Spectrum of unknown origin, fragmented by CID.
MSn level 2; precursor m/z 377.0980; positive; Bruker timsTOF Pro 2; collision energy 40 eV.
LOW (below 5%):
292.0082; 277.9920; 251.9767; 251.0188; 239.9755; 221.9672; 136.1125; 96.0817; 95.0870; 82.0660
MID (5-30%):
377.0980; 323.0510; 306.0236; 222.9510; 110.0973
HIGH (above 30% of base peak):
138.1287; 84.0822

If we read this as [M+H]+, the neutral should be 377.0980 - 1.0073 = 376.0907 Da.
Elemental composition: C17H21BrN4O, +2.3 ppm, RDBE 9.
Proposed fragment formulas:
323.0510 C13H16BrN4O+, loss of C4H6
306.0236 C13H13BrN3O+, loss of C4H9N
222.9510 C8H4BrN2O+, loss of C9H18N2
138.1287 C9H16N+, loss of C8H6BrN3O
110.0973 C7H12N+, loss of C10H10BrN3O
84.0822 C5H10N+, loss of C12H12BrN3O; tetrahydropyridinium (piperidine type)
Likely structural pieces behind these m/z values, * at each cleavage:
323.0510 *N1CCC(NC(=O)c2n[nH]c3ccc(Br)cc23)CC1
306.0236 *CCC(CC*)NC(=O)c1n[nH]c2ccc(Br)cc12
222.9510 *C(=O)c1n[nH]c2ccc(Br)cc12
138.1287 *C1CCN(CC2CC2)CC1
The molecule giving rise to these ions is O=C(NC1CCN(CC2CC2)CC1)c1n[nH]c2ccc(Br)cc12 (C17H21BrN4O).
